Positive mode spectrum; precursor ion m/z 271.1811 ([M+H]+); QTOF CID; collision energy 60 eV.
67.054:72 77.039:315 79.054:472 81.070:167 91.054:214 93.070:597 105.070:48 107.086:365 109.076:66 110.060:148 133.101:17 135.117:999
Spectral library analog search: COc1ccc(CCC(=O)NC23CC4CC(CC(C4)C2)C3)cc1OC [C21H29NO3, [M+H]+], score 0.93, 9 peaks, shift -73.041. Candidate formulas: C9H24ClFN6 (+1.2 ppm), C17H22N2O (+2.3 ppm), C7H23FN8S (-4.5 ppm); 10 CHNOPSFCl formulas within 10 ppm. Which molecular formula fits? C17H22N2O. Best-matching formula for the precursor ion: C17H23N2O+. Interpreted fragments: 135.117 C10H15+, 93.070 C7H9+, 79.054 C6H7+. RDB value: 8. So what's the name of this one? N-(3-methylpyridin-4-yl)adamantane-1-carboxamide. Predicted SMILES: Cc1cnccc1NC(=O)C12CC3CC(CC(C3)C1)C2.
